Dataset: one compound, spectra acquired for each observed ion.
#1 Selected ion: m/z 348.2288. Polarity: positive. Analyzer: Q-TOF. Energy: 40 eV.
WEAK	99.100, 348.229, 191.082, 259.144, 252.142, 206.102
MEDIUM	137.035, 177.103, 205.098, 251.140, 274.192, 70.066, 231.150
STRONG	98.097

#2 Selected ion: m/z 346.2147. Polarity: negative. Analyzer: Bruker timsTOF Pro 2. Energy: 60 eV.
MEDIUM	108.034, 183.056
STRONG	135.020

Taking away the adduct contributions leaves 347.2215 from 348.2288 as [M+H]+, 347.2220 from 346.2147 as [M-H]-.
formula	C19H29N3O3
fragments	from the [M+H]+ precursor, 251.140 C13H19N2O3+, 205.098 C11H13N2O2+, 177.103 C10H13N2O+, 137.035 C6H5N2O2+, 98.097 C6H12N+
smiles	CCOC1(C(=O)Nc2ccc(OC3CCN(C)CC3)nc2)CCCC1
